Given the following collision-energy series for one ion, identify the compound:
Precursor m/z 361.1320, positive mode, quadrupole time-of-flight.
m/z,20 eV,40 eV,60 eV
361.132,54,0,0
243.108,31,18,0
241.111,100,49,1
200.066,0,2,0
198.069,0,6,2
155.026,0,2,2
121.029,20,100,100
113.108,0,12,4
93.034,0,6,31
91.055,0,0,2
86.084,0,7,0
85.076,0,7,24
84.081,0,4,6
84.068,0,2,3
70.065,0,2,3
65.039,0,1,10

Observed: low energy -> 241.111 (C12H18ClN2O+) base peak; high energy -> 121.029 (C7H5O2+) base peak.
Precursor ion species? [M+H]+
Give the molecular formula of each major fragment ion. 241.111 C12H18ClN2O+, 121.029 C7H5O2+, 113.108 C6H13N2+, 93.034 C6H5O+, 85.076 C4H9N2+, 65.039 C5H5+
Predicted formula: C19H21ClN2O3
What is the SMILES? O=C(c1ccccc1O)N1CCN(CCOc2ccc(Cl)cc2)CC1
